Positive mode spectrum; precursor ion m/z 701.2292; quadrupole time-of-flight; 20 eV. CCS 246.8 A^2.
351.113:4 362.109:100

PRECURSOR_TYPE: [2M+Na]+. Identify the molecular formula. C16H16F3N3O2.
